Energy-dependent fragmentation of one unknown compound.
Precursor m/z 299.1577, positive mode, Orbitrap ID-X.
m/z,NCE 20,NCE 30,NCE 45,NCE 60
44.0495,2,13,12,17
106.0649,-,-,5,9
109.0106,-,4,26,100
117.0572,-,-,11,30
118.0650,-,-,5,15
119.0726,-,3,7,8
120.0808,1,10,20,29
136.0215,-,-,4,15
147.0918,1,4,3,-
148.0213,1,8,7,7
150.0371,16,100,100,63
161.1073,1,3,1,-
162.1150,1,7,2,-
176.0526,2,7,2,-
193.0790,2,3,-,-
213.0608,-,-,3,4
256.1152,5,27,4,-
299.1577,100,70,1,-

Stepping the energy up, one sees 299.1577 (C18H23N2S+) lose its lead to 109.0106 (C6H5S+).
1. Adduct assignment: [M+H]+
2. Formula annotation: C18H22N2S
3. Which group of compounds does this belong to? Organoheterocyclic compounds > Diazinanes > Piperazines
4. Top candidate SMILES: Cc1ccc(Sc2ccccc2N2CCNCC2)c(C)c1
5. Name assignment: Vortioxetine
